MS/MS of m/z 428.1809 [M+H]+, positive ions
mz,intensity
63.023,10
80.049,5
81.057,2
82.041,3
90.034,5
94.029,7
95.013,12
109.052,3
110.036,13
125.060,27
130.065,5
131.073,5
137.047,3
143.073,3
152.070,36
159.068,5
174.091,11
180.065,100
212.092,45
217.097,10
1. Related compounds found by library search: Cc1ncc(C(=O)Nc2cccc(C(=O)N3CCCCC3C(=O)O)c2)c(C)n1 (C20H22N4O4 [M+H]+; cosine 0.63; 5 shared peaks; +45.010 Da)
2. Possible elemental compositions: C10H25F4N9O3S (-0.2 ppm), C22H25N3O6 (-1.7 ppm), C13H30ClF3N5O3P (+2.2 ppm), C16H29ClF2N5O2P (+4.9 ppm); 70 CHNOPSFCl formulas within 5 ppm
3. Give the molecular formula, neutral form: C22H25N3O6
4. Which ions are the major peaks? 217.097 C12H13N2O2+, 212.092 C10H14NO4+, 180.065 C9H10NO3+, 174.091 C11H12NO+, 159.068 C10H9NO+, 152.070 C8H10NO2+, 131.073 C9H9N+, 130.065 C9H8N+
5. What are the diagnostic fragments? 130.065 = indolylmethyl (quinolinium)
6. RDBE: 12
7. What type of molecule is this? Benzenoids > Benzene and substituted derivatives > Benzoic acids and derivatives
8. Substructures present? ester, methoxy, urea, benzene ring, indole
9. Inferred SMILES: COC(=O)c1cc(OC)c(OC)cc1NC(=O)NCCc1c[nH]c2ccc(OC)cc12
10. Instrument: Orbitrap ID-X, MSn scans merged into one pseudo-MS2
11. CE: stepped or merged NCE 15/20/40/60
